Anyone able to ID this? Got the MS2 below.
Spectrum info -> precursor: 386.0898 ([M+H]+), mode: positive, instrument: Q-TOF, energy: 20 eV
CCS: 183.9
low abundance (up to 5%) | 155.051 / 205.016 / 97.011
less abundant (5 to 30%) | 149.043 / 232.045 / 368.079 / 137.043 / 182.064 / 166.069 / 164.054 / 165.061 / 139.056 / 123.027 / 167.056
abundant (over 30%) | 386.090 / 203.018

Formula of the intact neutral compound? C17H20FNO4S2. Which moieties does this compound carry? alcohol, methoxy, sulfonamide, benzene ring, pyrrolidine, thiophene, aryl fluoride. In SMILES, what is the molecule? COc1ccc(S(=O)(=O)N2CC(CO)C(c3ccsc3)C2)c(C)c1F.
